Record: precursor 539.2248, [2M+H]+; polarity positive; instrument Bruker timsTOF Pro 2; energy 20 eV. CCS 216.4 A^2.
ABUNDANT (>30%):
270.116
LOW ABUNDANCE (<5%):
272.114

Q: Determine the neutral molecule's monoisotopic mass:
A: 269.1086
Q: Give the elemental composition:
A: C13H19NO3S
Q: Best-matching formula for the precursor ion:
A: C26H39N2O6S2+
Q: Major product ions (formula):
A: 270.116 C13H20NO3S+
